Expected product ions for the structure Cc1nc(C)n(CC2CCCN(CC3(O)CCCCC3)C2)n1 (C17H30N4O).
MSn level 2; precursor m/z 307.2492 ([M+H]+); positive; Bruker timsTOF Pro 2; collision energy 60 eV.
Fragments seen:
strong (>30%): 67.054 77.039 79.054 93.070 95.086 96.083 98.071 108.081 110.097 136.087 136.113
medium (5-30%): 81.070 82.065 91.054 94.065 98.096 122.097 138.128 150.104 192.176
